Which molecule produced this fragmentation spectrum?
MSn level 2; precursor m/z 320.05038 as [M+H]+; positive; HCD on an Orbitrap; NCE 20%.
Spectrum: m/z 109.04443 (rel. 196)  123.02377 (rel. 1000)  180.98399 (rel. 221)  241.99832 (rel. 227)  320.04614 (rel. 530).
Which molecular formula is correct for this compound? C14H10FN3O3S. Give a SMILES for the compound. Cc1cc(-c2nnc(SCC(=O)c3ccc(F)cc3)o2)no1.
